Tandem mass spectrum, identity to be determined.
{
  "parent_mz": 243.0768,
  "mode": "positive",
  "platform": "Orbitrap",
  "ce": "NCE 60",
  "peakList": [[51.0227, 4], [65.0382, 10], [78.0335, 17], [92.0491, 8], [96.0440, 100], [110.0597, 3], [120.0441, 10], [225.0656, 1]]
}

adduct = [M+H]+
formula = C13H10N2O3
smiles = O=C(O)c1ccc(NC(=O)c2ccccn2)cc1
name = 4-(pyridine-2-amido)benzoic acid
